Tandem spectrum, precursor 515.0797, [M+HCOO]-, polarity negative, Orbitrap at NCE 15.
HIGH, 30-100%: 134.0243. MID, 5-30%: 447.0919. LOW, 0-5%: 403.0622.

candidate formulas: C20H12F6N4O3 (+0.3 ppm), C12H16F6N6O5S (+1.7 ppm), C12H28ClN4O7PS2 (-2.3 ppm); 218 CHNOPSFCl formulas within 5 ppm
formula: C20H12F6N4O3
fragments: 403.0622 C19H8F5N4O-; 134.0243 C7H4NO2-
smiles: C(F)(F)(F)c1ccc(Cn2cc(NC(=O)c3cc(-c4ccco4)on3)cn2)c(C(F)(F)F)c1
name: Ceapin-A7
